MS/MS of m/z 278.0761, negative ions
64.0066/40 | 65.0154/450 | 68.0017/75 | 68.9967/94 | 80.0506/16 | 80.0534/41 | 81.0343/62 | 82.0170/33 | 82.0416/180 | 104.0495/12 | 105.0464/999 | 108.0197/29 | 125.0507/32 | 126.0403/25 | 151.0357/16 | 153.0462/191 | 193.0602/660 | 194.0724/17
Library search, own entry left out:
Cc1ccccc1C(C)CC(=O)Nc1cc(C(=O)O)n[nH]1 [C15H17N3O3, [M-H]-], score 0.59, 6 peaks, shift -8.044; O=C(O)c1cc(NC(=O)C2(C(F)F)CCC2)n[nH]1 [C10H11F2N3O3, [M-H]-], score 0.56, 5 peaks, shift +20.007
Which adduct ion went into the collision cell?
[M-H]-
Calc. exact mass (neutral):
279.0831
Formula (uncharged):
C10H12F3N3O3
PRECURSOR_FORMULA:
C10H11F3N3O3-
Which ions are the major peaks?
82.0416 C3H4N3-, 81.0343 C5H5O-, 68.9967 CF3-
Deduced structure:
FC(F)(F)C(C)(C)CC(=O)Nc1cc(C(=O)O)[nH]n1
Instrument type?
Bruker timsTOF Pro 2
Collision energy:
60 eV
Collision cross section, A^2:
154.0
